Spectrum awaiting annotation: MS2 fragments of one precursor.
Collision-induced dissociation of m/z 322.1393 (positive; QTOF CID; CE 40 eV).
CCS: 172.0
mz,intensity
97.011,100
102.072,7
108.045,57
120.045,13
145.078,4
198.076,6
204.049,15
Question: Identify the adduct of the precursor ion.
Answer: [M+H]+
Question: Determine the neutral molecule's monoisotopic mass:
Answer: 321.1311
Question: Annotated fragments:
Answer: 204.049 C11H10NOS+, 198.076 C10H13FNS+, 120.045 C7H6NO+, 108.045 C6H6NO+, 102.072 C5H9FN+
Question: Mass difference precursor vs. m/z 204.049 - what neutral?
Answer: C5H11FN2
Question: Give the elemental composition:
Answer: C16H20FN3OS
Question: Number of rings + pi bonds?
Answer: 8
Question: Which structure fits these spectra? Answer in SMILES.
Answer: Cc1[nH]ccc1C(=O)NCC1CC(F)CN1Cc1cccs1
Question: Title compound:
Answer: N-{[(2S,4S)-4-fluoro-1-[(thiophen-2-yl)methyl]pyrrolidin-2-yl]methyl}-2-methyl-1H-pyrrole-3-carboxamide
